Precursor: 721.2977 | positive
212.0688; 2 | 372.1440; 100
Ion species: [2M+Na]+
Top-ranked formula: C19H19N5O2
Major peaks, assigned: 372.1440 C19H19N5NaO2+
What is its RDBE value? 13
Structural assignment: Cc1cc(C)cc(C(=O)NCC(=O)Nc2cccnc2-n2cccn2)c1
Instrument: Bruker timsTOF Pro 2
CE: 20/40/60 eV combined
Collision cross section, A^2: 258.8
